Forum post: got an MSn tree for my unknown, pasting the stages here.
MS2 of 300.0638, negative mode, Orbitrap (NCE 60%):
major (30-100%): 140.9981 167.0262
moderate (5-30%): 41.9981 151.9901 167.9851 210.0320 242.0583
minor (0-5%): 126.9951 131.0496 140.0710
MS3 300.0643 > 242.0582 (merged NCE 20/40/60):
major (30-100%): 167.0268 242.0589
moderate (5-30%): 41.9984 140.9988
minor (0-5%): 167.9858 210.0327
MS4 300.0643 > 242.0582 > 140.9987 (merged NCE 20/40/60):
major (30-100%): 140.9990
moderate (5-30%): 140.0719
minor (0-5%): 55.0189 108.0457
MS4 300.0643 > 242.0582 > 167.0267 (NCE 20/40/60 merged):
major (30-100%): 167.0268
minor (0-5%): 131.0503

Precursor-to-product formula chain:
C13H15ClNO5- -(C2H2O2)-> C11H13ClNO3-
Adduct: [M-H]-
Formula: C13H16ClNO5
Name: 2-[2-chloro-4-(2-methoxy-2-methylpropanamido)phenoxy]acetic acid
Smiles: COC(C)(C)C(=O)Nc1ccc(OCC(=O)O)c(Cl)c1
